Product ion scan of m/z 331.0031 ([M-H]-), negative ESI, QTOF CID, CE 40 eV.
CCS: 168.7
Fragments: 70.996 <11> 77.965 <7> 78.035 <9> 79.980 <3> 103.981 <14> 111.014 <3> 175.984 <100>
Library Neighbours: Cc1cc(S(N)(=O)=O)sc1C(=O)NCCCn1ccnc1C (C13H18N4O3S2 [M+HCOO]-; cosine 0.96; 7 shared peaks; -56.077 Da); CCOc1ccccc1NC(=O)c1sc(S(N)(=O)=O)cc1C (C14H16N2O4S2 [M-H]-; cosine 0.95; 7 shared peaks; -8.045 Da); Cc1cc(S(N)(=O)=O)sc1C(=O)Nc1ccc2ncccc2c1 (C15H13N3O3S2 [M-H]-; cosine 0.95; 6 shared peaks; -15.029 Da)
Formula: C12H10F2N2O3S2
Precursor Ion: C12H9F2N2O3S2-
Fragments: 175.984 C5H6NO2S2-; 77.965 NO2S-
Rdbe: 8
Smiles: Cc1cc(S(N)(=O)=O)sc1C(=O)Nc1ccc(F)c(F)c1
